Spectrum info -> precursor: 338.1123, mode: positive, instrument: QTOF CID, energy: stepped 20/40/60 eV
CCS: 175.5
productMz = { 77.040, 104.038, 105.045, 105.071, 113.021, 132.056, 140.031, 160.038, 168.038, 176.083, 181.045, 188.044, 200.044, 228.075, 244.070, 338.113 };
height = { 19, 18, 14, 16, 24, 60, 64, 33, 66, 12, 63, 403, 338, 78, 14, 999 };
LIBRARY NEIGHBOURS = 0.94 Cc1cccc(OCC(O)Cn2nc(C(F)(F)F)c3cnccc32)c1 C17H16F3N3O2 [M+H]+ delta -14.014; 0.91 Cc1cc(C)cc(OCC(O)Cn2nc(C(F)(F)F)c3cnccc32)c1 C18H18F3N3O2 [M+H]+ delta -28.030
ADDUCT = [M+H]+
NEUTRAL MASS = 337.1038
FORMULA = C16H14F3N3O2
FRAGMENTS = 228.075 C10H9F3N3+; 200.044 C8H5F3N3+; 188.044 C7H5F3N3+
SMILES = OC(COc1ccccc1)Cn1nc(C(F)(F)F)c2cnccc21
NAME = 1-phenoxy-3-[3-(trifluoromethyl)-1H-pyrazolo[4,3-c]pyridin-1-yl]propan-2-ol
